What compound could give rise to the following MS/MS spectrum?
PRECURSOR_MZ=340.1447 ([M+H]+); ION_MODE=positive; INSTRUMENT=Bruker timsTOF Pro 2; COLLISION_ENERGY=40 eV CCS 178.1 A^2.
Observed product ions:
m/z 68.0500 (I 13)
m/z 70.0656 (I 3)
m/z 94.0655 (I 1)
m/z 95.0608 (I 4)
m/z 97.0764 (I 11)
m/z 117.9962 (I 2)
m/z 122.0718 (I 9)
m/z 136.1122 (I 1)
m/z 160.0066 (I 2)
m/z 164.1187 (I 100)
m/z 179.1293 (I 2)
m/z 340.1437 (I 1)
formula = C14H21N5O3S
smiles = Cc1noc(C)c1S(=O)(=O)NC1CCCn2nc(C(C)C)nc21
